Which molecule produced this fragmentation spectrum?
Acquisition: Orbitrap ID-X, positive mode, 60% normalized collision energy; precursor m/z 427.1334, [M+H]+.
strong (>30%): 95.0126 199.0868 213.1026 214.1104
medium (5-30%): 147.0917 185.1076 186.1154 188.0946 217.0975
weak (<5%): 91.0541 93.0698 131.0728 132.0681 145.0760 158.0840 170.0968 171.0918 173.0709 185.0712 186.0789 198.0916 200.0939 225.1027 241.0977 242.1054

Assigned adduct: [M+H]+. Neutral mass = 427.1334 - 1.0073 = 426.1261 Da.
Of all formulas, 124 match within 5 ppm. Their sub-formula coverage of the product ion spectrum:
C19H23FN2O6S +0.1 ppm, 100%
C17H17F3N6O4 -0.5 ppm, 100%
C15H22N8O3S2 +1.2 ppm, 100%
C22H22N2O5S +2.8 ppm, 100%
Fragment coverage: C22H22N2O5S equals C17H17F3N6O4. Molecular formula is C22H22N2O5S (+2.8 ppm, RDBE 13).
Fragment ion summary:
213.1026 C13H13N2O+, loss of C9H10O4S
199.0868 C12H11N2O+, loss of C10H12O4S
185.1076 C12H13N2+, loss of C10H10O5S
147.0917 C9H11N2+, loss of C13H12O5S
95.0126 C5H3O2+, loss of C17H20N2O3S
So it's COc1ccc(C)cc1S(=O)(=O)Nc1ccc2c(c1)N(C(=O)c1ccco1)CCC2, which fits C22H22N2O5S.
